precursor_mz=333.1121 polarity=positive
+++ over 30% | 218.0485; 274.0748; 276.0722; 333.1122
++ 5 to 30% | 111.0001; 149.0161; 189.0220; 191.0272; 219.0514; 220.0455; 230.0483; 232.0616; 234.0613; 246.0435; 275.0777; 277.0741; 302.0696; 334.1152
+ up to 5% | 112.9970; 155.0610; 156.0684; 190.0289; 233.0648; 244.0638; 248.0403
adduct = [M+H]+
candidate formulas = C16H17ClN4O2 (+2.5 ppm), C10H19ClF2N4O4 (-4.4 ppm), C9H19F3N6S2 (-5.0 ppm), C12H23Cl2FN2O3 (-6.5 ppm); 82 CHNOPSFCl formulas within 10 ppm
formula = C16H17ClN4O2
fragments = 302.0696 C15H13ClN3O2+; 274.0748 C14H13ClN3O+; 246.0435 C12H9ClN3O+; 230.0483 C12H9ClN3+; 218.0485 C11H9ClN3+; 189.0220 C10H6ClN2+; 155.0610 C10H7N2+; 111.0001 C6H4Cl+
smiles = CNC(=O)C1CN(c2ccc(-c3ccccc3Cl)nn2)CCO1
instrument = Bruker timsTOF Pro 2
collision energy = 20/40/60 eV combined
ccs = 176.3
